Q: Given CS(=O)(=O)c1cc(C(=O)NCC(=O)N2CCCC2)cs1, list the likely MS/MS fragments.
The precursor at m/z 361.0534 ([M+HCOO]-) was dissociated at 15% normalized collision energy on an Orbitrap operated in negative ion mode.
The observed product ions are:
Large [30-100%]: 315.0475
Medium [5-30%]: 44.9977, 78.9854, 235.0541
